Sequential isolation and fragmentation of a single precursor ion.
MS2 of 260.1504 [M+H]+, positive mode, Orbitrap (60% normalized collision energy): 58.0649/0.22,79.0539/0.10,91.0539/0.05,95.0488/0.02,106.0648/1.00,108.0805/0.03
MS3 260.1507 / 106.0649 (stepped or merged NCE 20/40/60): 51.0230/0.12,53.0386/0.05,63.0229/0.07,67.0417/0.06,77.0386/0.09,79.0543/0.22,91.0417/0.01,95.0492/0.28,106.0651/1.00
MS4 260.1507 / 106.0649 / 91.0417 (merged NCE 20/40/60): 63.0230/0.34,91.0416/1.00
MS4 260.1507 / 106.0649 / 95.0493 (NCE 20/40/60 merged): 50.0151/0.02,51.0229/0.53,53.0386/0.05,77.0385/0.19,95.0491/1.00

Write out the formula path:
C13H18N5O+, minus C6H10N4O gives C7H8N+, minus CH3 gives C6H5N+
{"formula": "C13H17N5O", "smiles": "CC(CN)C(=O)Nc1cccc(Cn2cncn2)c1"}
